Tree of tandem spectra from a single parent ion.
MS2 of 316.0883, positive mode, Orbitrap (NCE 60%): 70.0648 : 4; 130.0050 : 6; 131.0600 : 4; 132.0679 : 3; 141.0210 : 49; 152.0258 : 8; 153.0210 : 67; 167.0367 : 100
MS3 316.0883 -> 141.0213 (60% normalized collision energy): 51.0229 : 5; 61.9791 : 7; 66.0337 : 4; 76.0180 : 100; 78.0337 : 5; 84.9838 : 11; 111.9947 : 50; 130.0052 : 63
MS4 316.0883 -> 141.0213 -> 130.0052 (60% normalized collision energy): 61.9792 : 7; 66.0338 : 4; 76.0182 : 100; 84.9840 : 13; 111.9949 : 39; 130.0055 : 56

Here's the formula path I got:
C13H19ClN3O2S+ -(C7H13NO2S)-> C6H6ClN2+
Adduct: [M+H]+
Formula: C13H18ClN3O2S
Smiles: CN(CC1CN(c2ccc(Cl)cn2)C1)S(=O)(=O)C1CC1
